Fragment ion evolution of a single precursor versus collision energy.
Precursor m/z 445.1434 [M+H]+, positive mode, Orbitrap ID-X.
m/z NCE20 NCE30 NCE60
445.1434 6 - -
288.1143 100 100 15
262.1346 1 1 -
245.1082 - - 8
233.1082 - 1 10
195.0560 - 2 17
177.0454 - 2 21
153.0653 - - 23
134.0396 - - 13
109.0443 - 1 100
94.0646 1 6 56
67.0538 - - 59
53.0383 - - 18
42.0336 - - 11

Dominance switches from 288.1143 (C15H15FN3O2+) to 109.0443 (C7H6F+) across the collision energy range.
Q: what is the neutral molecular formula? C22H22ClFN4O3. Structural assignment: COc1ccc(Cl)cc1NC(=O)N1CCCC(c2nnc(Cc3ccc(F)cc3)o2)C1.
